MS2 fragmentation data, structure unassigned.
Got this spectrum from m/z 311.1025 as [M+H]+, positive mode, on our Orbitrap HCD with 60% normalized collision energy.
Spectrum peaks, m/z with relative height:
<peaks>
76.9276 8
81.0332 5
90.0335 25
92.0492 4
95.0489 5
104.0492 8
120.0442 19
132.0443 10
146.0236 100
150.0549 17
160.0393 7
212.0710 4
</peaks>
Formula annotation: C17H14N2O4. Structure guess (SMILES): O=C(OC)c1ccccc1NC(=O)Cc1noc2ccccc12.
